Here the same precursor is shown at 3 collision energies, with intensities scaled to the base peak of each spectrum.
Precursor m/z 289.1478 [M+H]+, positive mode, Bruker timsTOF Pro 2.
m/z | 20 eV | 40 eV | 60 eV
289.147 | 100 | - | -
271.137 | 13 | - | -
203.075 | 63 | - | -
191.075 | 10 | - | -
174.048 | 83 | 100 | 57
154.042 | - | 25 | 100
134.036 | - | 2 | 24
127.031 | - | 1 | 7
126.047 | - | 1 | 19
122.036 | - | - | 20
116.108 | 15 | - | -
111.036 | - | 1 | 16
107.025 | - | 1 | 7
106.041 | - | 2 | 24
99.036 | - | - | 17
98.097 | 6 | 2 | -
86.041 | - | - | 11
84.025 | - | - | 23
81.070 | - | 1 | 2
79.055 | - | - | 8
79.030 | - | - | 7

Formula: C12H18F2N4O2
Smiles: CC(C)(O)C1CN(C(=O)Nc2ccn(CC(F)F)n2)C1
